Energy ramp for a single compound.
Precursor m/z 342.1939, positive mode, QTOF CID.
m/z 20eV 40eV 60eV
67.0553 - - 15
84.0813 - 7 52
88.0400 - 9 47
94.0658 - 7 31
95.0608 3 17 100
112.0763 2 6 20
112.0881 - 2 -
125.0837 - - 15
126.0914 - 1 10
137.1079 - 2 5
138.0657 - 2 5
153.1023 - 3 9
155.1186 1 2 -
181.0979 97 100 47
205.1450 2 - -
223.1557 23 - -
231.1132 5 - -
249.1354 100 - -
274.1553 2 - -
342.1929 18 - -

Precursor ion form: [M+NH4]+. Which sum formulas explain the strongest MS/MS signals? 95.0608 C5H7N2+. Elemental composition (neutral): C18H20N4O2. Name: 4-methyl-5-[4-(4-methylbenzoyl)piperazine-1-carbonyl]pyrimidine. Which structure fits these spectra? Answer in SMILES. C(=O)(c1ccc(C)cc1)N1CCN(C(=O)c2cncnc2C)CC1.
